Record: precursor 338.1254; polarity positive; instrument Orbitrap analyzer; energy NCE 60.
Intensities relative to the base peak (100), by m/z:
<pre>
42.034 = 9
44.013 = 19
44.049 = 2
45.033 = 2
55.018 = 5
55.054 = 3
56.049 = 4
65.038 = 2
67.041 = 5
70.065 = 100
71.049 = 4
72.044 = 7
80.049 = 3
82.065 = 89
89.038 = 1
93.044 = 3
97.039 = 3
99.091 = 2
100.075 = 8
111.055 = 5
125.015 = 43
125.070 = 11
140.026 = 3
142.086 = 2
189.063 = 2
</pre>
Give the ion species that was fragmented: [M+H]+. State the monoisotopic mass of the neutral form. 337.1193. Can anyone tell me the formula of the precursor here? C16H21ClN3O3+. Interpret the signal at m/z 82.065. C5H8N+. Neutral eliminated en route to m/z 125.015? C9H15N3O3. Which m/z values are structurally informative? 125.015 = chlorobenzyl. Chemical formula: C16H20ClN3O3. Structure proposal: CC1OC2(CCN(C(=O)NCc3ccccc3Cl)CC2)NC1=O.
